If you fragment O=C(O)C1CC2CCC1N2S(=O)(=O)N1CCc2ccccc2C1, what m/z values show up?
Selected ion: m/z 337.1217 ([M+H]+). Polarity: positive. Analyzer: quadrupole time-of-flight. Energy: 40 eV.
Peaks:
[79.0549,0.04];[80.0502,0.16];[81.0708,0.15];[96.0815,0.13];[105.0703,0.07];[115.0548,0.05];[117.0579,0.15];[122.0605,0.02];[123.0684,0.03];[124.0763,0.54];[130.0656,0.11];[132.0813,1.00];[134.0974,0.10];[186.0226,0.02];[196.0427,0.05];[239.1558,0.03]
Ion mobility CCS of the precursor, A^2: 169.3
